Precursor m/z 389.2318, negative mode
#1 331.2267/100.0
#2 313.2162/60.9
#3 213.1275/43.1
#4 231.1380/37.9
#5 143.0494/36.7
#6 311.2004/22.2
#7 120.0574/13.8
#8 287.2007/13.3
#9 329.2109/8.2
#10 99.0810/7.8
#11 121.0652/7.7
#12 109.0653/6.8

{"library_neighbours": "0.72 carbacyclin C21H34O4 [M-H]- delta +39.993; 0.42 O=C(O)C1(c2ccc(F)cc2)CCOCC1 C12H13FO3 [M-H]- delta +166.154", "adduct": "[M-H]-", "formula": "C23H34O5", "class": "Benzene and substituted derivatives / Phenoxyacetic acid derivatives", "groups": "carboxylic acid; alcohol; benzene ring", "name": "Treprostinil", "smiles": "CCCCCC(O)CCC1C(O)CC2Cc3c(cccc3OCC(=O)O)CC21", "instrument": "Orbitrap ID-X", "collision_energy": "60% (normalized)"}
